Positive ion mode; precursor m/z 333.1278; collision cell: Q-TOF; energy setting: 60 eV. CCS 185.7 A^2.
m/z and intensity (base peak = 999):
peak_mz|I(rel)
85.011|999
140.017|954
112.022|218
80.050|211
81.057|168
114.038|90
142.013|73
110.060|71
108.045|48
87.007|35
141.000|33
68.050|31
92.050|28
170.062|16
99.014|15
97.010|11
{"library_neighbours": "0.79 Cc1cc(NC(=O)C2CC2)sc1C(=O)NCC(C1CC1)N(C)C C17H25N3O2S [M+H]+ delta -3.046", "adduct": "[M+H]+", "candidate_formulas": "C12H23F3N2OS2 (+0.4 ppm), C10H26ClN4O2PS (+0.8 ppm), C8H22FN6O3PS (+2.9 ppm), C17H20N2O3S (+3.2 ppm), C14H22ClFN4S (-9.8 ppm); 74 CHNOPSFCl formulas within 10 ppm", "formula": "C17H20N2O3S", "rdbe": "9", "smiles": "Cc1cc(NC(=O)C(C)(C)C)sc1C(=O)Nc1ccccc1O"}
